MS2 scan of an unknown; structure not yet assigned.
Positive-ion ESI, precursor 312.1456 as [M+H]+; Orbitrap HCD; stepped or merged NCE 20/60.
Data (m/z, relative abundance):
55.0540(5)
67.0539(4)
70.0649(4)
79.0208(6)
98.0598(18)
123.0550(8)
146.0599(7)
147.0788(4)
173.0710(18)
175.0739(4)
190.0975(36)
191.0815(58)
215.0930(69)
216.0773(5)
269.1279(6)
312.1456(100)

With [M+H]+ as the ion type, we get M = 312.1456 - 1.0073 = 311.1383.
We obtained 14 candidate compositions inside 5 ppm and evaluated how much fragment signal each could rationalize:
C16H17N5O2 +0.3 ppm, 97%
C8H19ClFN9O -0.6 ppm, 94%
C11H18ClN9 +3.1 ppm, 85%
C13H18FN5O3 -3.4 ppm, 68%
C14H22N3O3P -5.0 ppm, 68%
We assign C16H17N5O2, which fits the MS/MS peaks best (+0.3 ppm; RDBE = 11).
Product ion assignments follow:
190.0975 C10H12N3O+, loss of C6H6N2O
175.0739 C9H9N3O+, loss of C7H9N2O
173.0710 C10H9N2O+, loss of C6H9N3O
147.0788 C8H9N3+, loss of C8H9N2O2
123.0550 C6H7N2O+, loss of C10H11N3O
What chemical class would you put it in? Benzodiazines
Confirmed: COc1ccc2c(C)nc(Nc3nc(=O)c(C)c(C)[nH]3)nc2c1 (C16H17N5O2).
